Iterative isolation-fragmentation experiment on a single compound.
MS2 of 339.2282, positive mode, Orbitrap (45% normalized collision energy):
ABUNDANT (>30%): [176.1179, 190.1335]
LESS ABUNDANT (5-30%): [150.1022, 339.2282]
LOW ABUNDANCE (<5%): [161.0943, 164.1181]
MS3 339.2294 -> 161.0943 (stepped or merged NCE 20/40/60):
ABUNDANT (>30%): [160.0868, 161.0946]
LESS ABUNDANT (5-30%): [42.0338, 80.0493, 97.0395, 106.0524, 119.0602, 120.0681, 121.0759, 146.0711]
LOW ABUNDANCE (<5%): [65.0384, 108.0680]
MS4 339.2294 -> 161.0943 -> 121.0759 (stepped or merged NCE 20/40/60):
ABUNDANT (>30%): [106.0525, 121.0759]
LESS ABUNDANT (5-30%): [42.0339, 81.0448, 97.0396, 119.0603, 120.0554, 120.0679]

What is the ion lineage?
C19H27N6+ -(C10H16N3)-> C9H11N3+ -(C2H2N)-> C7H9N2+
Q: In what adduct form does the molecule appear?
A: [M+H]+
Q: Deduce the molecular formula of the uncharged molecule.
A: C19H26N6
Q: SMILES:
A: c1(C)cc(C)nc(N2CCN(c3nc(C4CC4)nc(C)c3C)CC2)n1
